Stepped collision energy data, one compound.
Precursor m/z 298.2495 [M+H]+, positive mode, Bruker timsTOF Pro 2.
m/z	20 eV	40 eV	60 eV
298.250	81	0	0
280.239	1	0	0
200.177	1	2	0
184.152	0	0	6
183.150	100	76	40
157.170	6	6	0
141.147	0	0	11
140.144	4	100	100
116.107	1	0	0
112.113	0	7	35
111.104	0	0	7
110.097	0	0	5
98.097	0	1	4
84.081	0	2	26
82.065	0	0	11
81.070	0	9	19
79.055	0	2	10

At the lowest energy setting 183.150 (C10H19N2O+) is the base peak; at the highest, 140.144 (C9H18N+) is.
{"fragments": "183.150 C10H19N2O+, 140.144 C9H18N+, 112.113 C7H14N+, 84.081 C5H10N+, 82.065 C5H8N+, 81.070 C6H9+", "formula": "C16H31N3O2", "smiles": "CCN1CCC(CCNC(=O)NC2(CO)CCCC2)CC1"}
